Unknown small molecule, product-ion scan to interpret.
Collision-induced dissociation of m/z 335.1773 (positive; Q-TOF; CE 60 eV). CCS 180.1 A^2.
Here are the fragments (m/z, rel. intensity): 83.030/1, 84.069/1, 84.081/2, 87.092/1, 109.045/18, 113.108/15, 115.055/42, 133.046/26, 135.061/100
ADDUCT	[M+H]+
FORMULA	C18H23FN2O3
SMILES	CC(CC(=O)O)N1CCN(C(=O)C2CCc3cc(F)ccc32)CC1
